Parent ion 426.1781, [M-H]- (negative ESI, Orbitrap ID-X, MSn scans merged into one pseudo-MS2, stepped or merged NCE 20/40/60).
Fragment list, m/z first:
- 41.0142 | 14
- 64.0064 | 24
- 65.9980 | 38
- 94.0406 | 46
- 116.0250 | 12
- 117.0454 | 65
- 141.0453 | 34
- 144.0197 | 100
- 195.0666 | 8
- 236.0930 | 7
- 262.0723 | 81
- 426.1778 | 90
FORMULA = C22H21N9O
SMILES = O=C(c1cn(-c2cc(Nc3ccccc3)ncn2)cn1)N1CCN(c2ncccn2)CC1
NAME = N-PHENYL-6-{4-[4-(PYRIMIDIN-2-YL)PIPERAZINE-1-CARBONYL]-1H-IMIDAZOL-1-YL}PYRIMIDIN-4-AMINE
